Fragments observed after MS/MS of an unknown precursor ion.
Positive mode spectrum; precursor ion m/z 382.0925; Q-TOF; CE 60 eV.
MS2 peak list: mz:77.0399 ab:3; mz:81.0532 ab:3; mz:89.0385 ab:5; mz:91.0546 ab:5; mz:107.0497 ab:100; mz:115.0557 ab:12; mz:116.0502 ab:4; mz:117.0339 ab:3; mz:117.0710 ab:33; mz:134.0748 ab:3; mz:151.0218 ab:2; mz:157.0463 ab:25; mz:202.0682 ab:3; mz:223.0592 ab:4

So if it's [M+H]+, the molecule itself is 382.0925 - 1.0073 = 381.0852 Da.
Mass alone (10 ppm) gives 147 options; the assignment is C18H17F2NO4S, error +1.5 ppm, RDBE 10.
Fragment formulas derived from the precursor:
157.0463 C8H7F2O+, loss of C10H11NO3S
117.0339 C8H5O+, loss of C10H13F2NO3S
107.0497 C7H7O+, loss of C11H11F2NO3S; hydroxybenzyl
91.0546 C7H7+, loss of C11H11F2NO4S; benzyl/tropylium
89.0385 C7H5+, loss of C11H13F2NO4S
Substructure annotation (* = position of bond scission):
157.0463 *Cc1ccc(OC(F)F)cc1
117.0339 *C(=O)Cc1ccc(*)cc1
107.0497 *Cc1ccc(O*)cc1
Solution: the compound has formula C18H17F2NO4S and SMILES O=C(Cc1ccc(OC(F)F)cc1)NC1CS(=O)(=O)Cc2ccccc21.
